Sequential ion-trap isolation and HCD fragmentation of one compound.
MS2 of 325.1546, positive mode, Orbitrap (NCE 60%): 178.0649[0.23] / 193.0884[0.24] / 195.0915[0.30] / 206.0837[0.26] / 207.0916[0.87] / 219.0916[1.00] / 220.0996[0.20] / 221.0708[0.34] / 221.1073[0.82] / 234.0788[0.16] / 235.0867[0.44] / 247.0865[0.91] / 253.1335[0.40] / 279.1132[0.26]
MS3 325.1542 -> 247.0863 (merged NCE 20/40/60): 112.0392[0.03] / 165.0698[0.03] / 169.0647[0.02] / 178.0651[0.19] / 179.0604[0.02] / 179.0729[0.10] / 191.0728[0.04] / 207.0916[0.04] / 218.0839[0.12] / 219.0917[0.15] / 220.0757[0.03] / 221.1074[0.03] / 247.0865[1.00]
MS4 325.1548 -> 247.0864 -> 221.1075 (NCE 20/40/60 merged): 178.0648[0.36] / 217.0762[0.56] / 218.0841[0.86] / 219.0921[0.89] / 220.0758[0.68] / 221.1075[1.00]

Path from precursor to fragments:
C19H21N2O3+ -(C3H10O2)-> C16H11N2O+
adduct	[M+H]+
formula	C19H20N2O3
smiles	c1nc2c(ccc3ccccc32)c(NCCOC)c1C(=O)OCC
